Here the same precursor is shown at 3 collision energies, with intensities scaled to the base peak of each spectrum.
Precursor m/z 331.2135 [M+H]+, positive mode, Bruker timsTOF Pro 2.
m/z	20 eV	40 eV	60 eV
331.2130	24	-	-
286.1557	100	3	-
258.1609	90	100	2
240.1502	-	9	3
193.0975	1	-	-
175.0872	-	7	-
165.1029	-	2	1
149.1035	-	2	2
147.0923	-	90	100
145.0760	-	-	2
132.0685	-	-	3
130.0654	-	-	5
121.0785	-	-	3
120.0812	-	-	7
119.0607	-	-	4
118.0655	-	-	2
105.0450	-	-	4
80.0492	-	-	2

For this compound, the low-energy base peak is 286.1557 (C16H20N3O2+) and the high-energy base peak is 147.0923 (C9H11N2+).
Fragments	286.1557 C16H20N3O2+; 258.1609 C15H20N3O+; 147.0923 C9H11N2+
Formula	C18H26N4O2
Smiles	CCNC(=O)C1(NC(=O)c2cc(N3CCCC3)ccn2)CCCC1
